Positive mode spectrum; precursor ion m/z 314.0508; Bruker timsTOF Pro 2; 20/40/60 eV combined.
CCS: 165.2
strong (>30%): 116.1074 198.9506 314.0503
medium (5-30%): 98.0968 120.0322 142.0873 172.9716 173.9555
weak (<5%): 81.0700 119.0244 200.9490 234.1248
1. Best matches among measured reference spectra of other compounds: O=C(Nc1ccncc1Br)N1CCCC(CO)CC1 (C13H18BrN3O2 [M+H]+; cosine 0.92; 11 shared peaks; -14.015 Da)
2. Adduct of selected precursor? [M+H]+
3. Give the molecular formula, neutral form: C12H16BrN3O2
4. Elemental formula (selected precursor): C12H17BrN3O2+
5. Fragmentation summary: 198.9506 C6H4BrN2O+; 172.9716 C5H6BrN2+; 142.0873 C7H12NO2+; 116.1074 C6H14NO+; 98.0968 C6H12N+
6. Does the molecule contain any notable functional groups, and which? alcohol, urea, pyridine, pyrrolidine, aryl bromide
7. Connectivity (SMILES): CC(O)C1CCN(C(=O)Nc2ccncc2Br)C1
8. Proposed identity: N-(3-bromopyridin-4-yl)-3-(1-hydroxyethyl)pyrrolidine-1-carboxamide
